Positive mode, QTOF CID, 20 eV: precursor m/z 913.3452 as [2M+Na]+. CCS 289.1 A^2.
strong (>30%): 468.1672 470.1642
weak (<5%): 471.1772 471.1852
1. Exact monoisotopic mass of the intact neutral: 445.1768
2. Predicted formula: C23H28ClN3O4
